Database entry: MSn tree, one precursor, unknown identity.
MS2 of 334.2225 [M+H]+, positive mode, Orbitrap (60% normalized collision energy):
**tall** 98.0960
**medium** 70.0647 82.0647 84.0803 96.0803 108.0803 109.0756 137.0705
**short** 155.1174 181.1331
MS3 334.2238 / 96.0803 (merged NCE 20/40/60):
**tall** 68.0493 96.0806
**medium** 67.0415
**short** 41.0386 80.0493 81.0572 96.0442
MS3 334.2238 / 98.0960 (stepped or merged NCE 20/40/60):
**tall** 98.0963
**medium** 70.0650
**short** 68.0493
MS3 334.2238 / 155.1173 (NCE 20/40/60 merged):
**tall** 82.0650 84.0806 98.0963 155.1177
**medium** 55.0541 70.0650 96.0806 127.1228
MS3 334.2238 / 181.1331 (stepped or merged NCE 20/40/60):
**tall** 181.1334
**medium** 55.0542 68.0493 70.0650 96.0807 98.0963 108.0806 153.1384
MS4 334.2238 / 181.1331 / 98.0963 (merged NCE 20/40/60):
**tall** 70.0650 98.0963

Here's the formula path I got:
C17H28N5O2+, minus C11H18N4O2 gives C6H10N+
C17H28N5O2+, minus C11H16N4O2 gives C6H12N+
C17H28N5O2+, minus C9H13N3O gives C8H15N2O+
C17H28N5O2+, minus C7H11N3O gives C10H17N2O+, minus C4H5NO gives C6H12N+
Formula: C17H27N5O2
Smiles: CCN1CCCC(N2CC(NC(=O)Cc3cc(C)nn3C)C2)C1=O
